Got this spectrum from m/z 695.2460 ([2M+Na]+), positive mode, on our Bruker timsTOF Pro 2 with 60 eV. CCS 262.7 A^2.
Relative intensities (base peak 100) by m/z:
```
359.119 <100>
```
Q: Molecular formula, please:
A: C17H18F2N2O3
